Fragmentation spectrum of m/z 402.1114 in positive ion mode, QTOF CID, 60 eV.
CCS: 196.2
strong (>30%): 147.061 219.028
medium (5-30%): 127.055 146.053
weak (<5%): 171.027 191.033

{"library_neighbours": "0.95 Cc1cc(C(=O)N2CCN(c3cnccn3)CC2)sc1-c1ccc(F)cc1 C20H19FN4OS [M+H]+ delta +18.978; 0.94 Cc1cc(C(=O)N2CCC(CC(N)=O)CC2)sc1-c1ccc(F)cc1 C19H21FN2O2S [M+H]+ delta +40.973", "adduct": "[M+H]+", "neutral_mass": "401.1032", "formula": "C20H20FN3OS2", "fragments": "219.028 C12H8FOS+; 191.033 C11H8FS+", "smiles": "Fc1ccc(-c2sc(C(=O)N3CCN(c4nc(C)cs4)CC3)cc2C)cc1"}
